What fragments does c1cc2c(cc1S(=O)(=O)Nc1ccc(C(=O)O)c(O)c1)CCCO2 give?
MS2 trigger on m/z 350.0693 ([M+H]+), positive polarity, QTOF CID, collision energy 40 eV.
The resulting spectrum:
```
79.019 : 3.7
106.029 : 40.0 C6H4NO+
122.024 : 3.6 C6H4NO2+
133.065 : 3.3 C9H9O+
134.024 : 100.0 C7H4NO2+
136.040 : 3.5 C7H6NO2+
149.060 : 2.2
150.019 : 70.2 C7H4NO3+
152.035 : 23.8 C7H6NO3+
168.030 : 19.1
197.027 : 2.9 C9H9O3S+
215.996 : 9.2 C7H6NO5S+
```
